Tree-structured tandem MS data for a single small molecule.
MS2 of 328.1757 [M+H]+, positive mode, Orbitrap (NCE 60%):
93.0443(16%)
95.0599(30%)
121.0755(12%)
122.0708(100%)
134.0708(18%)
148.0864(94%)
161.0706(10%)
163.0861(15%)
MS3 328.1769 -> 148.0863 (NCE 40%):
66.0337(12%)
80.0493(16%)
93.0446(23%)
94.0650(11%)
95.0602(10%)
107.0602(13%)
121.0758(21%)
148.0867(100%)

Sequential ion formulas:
C17H22N5O2+ -(C9H12N2O2)-> C8H10N3+
FORMULA	C17H21N5O2
SMILES	Cc1ccc(N2CC(N(C)C(=O)c3noc4c3CCCC4)C2)nn1
